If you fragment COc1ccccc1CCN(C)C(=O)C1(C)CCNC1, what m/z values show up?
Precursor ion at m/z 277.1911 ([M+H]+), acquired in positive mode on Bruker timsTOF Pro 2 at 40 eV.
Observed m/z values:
166.1239/8 [C10H16NO+]  135.0812/100 [C9H11O+]  120.0579/4 [C8H8O+]  112.0763/6 [C6H10NO+]  105.0703/21 [C8H9+]  103.0546/4 [C8H7+]  84.0813/61 [C5H10N+]  82.0659/5 [C5H8N+]  79.0547/3 [C6H7+]  77.0389/2 [C6H5+]
